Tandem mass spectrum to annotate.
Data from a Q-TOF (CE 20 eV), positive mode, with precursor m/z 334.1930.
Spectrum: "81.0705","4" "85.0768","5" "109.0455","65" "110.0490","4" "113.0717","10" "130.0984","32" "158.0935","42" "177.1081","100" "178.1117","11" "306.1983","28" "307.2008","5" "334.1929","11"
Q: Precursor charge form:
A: [M+H]+
Q: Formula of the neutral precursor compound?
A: C18H24FN3O2
Q: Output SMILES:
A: C1CCCC1C(NC(=O)CN1CCNC(=O)C1)c1ccc(F)cc1
